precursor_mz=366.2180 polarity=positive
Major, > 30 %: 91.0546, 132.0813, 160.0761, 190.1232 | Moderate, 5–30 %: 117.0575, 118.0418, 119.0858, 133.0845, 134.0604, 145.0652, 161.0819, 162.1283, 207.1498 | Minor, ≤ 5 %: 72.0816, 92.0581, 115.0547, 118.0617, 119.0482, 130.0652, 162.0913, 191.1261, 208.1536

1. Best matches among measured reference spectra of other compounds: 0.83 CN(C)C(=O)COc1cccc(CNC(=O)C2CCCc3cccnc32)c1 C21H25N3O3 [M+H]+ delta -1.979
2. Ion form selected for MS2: [M+H]+
3. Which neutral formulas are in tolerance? C22H27N3O2 (+1.1 ppm), C19H31ClF3N (+2.8 ppm), C19H28F5N (-9.5 ppm); 34 CHNOPSFCl formulas within 10 ppm
4. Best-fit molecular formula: C22H27N3O2
5. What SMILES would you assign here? CCN(CC)C(=O)c1ccc(CNC(=O)C2CCCc3cccnc32)cc1
6. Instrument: Bruker timsTOF Pro 2
7. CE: 40 eV
8. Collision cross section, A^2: 186.1
